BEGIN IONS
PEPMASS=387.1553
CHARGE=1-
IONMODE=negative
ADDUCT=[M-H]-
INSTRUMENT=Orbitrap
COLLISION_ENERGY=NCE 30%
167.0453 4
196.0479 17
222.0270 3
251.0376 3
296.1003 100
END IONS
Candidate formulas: C12H27F2N6O2PS (+1.0 ppm), C13H21FN8O5 (+1.8 ppm), C20H24N2O6 (-2.2 ppm), C16H26ClFN6S (+3.5 ppm), C16H20N8O4 (+4.7 ppm); 52 CHNOPSFCl formulas within 5 ppm. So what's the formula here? C20H24N2O6. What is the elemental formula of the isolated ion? C20H23N2O6-. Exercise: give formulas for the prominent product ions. 296.1003 C13H16N2O6-; 222.0270 C9H6N2O5-; 196.0479 C8H8N2O4-; 167.0453 C7H7N2O3-. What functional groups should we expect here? ester; carbamate; benzene ring; pyridine. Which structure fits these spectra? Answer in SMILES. O=C(Nn1ccc(=O)c(OCc2ccccc2)c1C(=O)OCC)OC(C)(C)C.
